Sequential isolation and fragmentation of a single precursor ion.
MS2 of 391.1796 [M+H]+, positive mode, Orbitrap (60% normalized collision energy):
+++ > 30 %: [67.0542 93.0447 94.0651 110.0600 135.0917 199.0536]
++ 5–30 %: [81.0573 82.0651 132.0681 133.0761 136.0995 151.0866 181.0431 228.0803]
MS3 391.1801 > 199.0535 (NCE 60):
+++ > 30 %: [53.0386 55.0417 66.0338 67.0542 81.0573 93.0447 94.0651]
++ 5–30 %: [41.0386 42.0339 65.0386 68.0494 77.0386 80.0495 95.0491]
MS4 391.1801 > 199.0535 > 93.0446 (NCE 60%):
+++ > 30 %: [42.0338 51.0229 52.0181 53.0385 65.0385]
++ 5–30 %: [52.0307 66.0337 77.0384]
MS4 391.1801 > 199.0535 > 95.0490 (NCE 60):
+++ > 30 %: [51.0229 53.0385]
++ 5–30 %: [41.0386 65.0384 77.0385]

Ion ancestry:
C19H27N4O3S+ -(C11H16N2O)-> C8H11N2O2S+ -(C3H6O2S)-> C5H5N2+
Suggest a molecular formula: C19H26N4O3S
What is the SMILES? O=S(=O)(c1c2c(nn1C)CCCC2)N1CCC(Oc2ncccc2C)CC1
